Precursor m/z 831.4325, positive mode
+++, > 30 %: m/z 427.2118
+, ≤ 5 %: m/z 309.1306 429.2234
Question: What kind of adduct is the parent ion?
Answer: [2M+Na]+
Question: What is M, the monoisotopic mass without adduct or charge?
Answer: 404.2212
Question: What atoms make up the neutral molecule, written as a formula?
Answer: C24H28N4O2
Question: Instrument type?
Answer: Bruker timsTOF Pro 2
Question: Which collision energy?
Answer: 20/40/60 eV combined
Question: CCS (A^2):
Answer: 284.1
